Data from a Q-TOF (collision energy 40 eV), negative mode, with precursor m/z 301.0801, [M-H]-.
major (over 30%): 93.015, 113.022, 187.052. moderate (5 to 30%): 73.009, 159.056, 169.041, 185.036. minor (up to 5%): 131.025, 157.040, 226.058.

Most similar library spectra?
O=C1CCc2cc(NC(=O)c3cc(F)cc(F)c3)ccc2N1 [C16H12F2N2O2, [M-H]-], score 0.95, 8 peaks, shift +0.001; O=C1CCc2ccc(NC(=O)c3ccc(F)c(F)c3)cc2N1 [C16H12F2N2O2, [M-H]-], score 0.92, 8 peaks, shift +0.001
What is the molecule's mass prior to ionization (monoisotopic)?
302.0867
Possible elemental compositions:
C10H18Cl2F2N4 (-0.9 ppm), C16H12F2N2O2 (+2.3 ppm), C9H20FN2O4PS (+2.8 ppm), C11H13ClF2N6 (+5.1 ppm), C11H18F3O4P (-7.0 ppm); 53 CHNOPSFCl formulas within 10 ppm
Which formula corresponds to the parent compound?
C16H12F2N2O2
How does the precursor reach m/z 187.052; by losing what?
C6H4F2
Top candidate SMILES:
O=C1CCc2cc(NC(=O)c3ccc(F)cc3F)ccc2N1
